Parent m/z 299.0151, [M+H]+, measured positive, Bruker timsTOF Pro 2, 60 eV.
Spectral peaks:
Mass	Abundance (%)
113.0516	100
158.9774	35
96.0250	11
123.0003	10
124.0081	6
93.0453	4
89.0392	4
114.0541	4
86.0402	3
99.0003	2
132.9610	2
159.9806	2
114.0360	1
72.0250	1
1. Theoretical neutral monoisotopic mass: 298.0076
2. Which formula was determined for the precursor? C13H10Cl2FN2O+
3. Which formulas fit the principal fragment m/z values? 113.0516 C5H6FN2+, 96.0250 C5H3FN+
4. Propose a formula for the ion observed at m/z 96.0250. C5H3FN+
5. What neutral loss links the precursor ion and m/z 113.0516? C8H4Cl2O
6. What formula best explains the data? C13H9Cl2FN2O
7. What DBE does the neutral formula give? 9
8. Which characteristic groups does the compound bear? amide; benzene ring; pyridine; aryl fluoride; aryl chloride
9. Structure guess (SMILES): O=C(Cc1cc(Cl)ccc1Cl)Nc1ccncc1F
10. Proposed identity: 2-(2,5-dichlorophenyl)-N-(3-fluoropyridin-4-yl)acetamide
